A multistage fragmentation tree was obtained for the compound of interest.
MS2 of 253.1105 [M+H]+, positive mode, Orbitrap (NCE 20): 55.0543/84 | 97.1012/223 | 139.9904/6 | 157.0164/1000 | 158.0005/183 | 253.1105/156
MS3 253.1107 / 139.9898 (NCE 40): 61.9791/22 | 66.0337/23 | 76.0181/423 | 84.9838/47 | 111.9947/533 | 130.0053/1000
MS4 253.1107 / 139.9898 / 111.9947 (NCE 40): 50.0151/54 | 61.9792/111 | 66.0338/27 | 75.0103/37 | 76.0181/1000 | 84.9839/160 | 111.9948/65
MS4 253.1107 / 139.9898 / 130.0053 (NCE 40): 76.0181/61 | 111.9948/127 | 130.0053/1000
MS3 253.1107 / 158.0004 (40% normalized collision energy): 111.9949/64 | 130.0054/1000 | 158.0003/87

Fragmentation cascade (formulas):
C13H18ClN2O+, minus C7H15N gives C6H3ClNO+, minus CO gives C5H3ClN+
{"formula": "C13H17ClN2O", "smiles": "CC(NC(=O)c1ncccc1Cl)C1CCCC1"}
